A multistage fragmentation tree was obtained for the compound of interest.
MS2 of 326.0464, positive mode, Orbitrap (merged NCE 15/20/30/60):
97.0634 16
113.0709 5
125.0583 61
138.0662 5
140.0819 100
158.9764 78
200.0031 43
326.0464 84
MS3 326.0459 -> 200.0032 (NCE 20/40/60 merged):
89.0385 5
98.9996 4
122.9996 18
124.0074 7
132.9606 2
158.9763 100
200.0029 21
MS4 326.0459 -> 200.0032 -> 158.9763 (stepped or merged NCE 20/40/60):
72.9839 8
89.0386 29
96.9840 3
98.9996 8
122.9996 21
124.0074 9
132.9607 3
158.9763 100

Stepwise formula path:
C14H14Cl2N3O2+ -(C5H6N2O2)-> C9H8Cl2N+ -(C2H3N)-> C7H5Cl2+
{"adduct": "[M+H]+", "formula": "C14H13Cl2N3O2", "smiles": "COc1cnc(N(C)C(=O)Cc2c(Cl)cccc2Cl)nc1"}
